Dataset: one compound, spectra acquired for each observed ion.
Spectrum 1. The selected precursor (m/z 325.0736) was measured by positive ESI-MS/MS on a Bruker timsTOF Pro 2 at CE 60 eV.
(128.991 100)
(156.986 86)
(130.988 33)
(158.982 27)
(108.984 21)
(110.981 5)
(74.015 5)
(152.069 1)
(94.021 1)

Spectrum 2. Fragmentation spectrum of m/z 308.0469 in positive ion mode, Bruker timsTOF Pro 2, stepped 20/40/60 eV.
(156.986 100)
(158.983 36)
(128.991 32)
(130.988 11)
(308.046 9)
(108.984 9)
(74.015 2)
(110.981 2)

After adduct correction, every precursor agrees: 324.0663 from 325.0736 as [M+H]+, 324.0662 from 308.0469 as [M+H-NH3]+.
What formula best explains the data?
C13H13ClF4N2O
Which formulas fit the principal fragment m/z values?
from the [M+H-NH3]+ precursor, 156.986 C7H3ClFO+, 128.991 C6H3ClF+, 108.984 C6H2Cl+
Structure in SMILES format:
NC1CCC(C(F)(F)F)N(C(=O)c2ccc(Cl)cc2F)C1
